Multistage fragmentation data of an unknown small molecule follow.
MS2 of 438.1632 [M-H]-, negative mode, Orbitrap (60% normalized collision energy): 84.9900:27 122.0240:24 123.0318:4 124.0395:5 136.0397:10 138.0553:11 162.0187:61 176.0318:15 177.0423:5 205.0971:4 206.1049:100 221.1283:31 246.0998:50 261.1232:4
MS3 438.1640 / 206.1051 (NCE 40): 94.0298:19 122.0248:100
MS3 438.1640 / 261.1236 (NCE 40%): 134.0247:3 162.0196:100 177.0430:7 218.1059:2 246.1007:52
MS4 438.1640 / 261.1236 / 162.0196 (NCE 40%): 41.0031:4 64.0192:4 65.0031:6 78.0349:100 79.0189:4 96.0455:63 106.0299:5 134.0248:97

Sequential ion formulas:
C21H23F3N3O4-, minus C10H9F3NO2 gives C11H14N2O2-
C21H23F3N3O4-, minus C7H6F3NO gives C14H17N2O3-, minus C6H13N gives C8H4NO3-
formula	C21H24F3N3O4
smiles	FC(F)(F)Oc1ccc(NC(=O)Cn2cc(OC)c(=O)cc2CN2CCCCC2)cc1
